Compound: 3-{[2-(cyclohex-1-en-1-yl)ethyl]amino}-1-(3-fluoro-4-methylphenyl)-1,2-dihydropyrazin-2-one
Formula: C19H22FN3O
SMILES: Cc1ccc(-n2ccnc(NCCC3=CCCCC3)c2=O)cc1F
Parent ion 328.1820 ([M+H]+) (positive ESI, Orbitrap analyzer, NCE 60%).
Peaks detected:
strong (>30%): 67.054 [C5H7+] 136.056 162.072 177.083 [C10H10FN2+] 205.077 [C11H10FN2O+] 232.088 [C12H11FN3O+]
medium (5-30%): 81.070 [C6H9+] 109.101 [C8H13+] 123.061 135.048 148.056 149.064 150.072 175.067 [C10H8FN2+] 189.070 192.093 [C10H11FN3+] 204.093 [C11H11FN3+] 220.088 [C11H11FN3O+]
weak (<5%): 55.054 [C4H7+] 184.087 [C11H10N3+]
